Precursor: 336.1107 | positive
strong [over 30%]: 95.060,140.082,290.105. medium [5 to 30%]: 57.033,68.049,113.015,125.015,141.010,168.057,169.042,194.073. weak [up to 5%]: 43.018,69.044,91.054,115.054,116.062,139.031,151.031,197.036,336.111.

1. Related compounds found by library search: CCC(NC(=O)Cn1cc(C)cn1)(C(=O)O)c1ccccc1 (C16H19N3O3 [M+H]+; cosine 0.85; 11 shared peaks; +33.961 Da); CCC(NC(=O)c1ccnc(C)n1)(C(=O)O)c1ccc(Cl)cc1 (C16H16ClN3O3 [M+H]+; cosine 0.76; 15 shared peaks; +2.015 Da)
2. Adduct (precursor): [M+H]+
3. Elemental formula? C16H18ClN3O3
4. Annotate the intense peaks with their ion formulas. 290.105 C15H17ClN3O+, 140.082 C6H10N3O+, 95.060 C5H7N2+
5. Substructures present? carboxylic acid, amide, benzene ring, pyrazole, aryl chloride
6. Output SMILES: CCC(NC(=O)C(C)n1cccn1)(C(=O)O)c1ccc(Cl)cc1
7. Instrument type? Orbitrap ID-X
8. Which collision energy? NCE 20/30/60 merged
